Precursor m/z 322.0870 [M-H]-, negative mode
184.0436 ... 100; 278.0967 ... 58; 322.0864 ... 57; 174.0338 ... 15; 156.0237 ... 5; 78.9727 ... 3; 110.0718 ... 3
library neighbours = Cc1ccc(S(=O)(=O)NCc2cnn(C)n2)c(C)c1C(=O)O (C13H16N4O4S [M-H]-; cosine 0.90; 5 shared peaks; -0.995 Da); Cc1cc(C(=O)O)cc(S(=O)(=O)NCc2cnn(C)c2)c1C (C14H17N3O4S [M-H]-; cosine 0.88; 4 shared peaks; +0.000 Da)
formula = C14H17N3O4S
fragments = 278.0967 C13H16N3O2S-; 184.0436 C8H10NO2S-; 174.0338 C5H8N3O2S-; 156.0237 C5H6N3OS-; 78.9727 HNO2S-
rdbe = 8
smiles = CCc1ccc(C(=O)O)cc1S(=O)(=O)NCc1cnn(C)c1
instrument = Bruker timsTOF Pro 2
collision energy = stepped 20/40/60 eV
ccs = 171.4
